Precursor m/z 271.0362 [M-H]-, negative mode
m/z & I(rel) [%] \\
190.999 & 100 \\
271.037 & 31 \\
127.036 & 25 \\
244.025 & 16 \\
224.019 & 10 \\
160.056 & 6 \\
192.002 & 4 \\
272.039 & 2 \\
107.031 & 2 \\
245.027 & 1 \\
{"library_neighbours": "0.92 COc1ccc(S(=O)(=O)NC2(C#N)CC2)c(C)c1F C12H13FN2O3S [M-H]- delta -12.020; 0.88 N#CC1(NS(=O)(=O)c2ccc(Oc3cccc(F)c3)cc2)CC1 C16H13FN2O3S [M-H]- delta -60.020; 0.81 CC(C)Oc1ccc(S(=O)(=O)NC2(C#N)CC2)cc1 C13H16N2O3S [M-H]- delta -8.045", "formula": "C11H10F2N2O2S", "fragments": "244.025 C10H8F2NO2S-; 224.019 C10H7FNO2S-; 190.999 C7H5F2O2S-; 127.036 C7H5F2-", "name": "N-(1-cyanocyclopropyl)-2,4-difluoro-5-methylbenzene-1-sulfonamide", "smiles": "Cc1cc(S(=O)(=O)NC2(C#N)CC2)c(F)cc1F", "instrument": "Bruker timsTOF Pro 2", "collision_energy": "20 eV", "ccs": "153.1"}
